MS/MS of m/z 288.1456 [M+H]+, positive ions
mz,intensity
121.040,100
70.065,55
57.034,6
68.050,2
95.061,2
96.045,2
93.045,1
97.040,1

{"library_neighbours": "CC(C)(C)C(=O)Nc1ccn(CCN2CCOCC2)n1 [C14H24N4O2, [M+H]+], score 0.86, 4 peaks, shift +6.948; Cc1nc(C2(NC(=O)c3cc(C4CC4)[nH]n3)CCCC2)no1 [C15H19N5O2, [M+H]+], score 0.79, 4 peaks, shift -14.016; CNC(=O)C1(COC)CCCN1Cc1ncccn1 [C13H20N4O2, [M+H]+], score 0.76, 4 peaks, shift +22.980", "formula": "C14H17N5O2", "fragments": "121.040 C6H5N2O+; 70.065 C4H8N+", "smiles": "C1CCC(c2noc(CC)n2)N1C(=O)Nc1ccncc1", "instrument": "Orbitrap ID-X", "collision_energy": "NCE 60%"}
